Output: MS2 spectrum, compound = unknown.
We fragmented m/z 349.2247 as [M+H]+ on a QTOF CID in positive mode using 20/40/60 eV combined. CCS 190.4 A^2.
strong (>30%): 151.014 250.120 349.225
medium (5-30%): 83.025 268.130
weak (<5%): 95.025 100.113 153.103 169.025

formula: C18H28N4O3
smiles: O=C(c1c(O)c(C(=O)N2CCC(C)(C)C2)nn1C)N1CCC(C)(C)C1
